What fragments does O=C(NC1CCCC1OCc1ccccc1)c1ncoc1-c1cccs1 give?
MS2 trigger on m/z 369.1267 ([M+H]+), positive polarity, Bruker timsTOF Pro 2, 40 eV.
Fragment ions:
91.0549  100.0 (C7H7+), 105.0343  3.5 (C7H5O+), 109.0114  8.2, 122.0066  12.6 (C6H4NS+), 136.0228  8.0 (C7H6NS+), 150.0019  14.5 (C7H4NOS+), 164.0173  9.0, 177.9966  81.8 (C8H4NO2S+),
179.9931  5.0, 185.0428  4.2, 212.0539  3.6, 213.0378  11.6, 222.0382  6.6, 223.0438  3.4, 225.0372  4.1, 239.0410  3.2,
240.0478  13.8, 241.0319  4.6, 261.0699  3.8 (C13H13N2O2S+), 268.0428  10.1
Collision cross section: 181.7
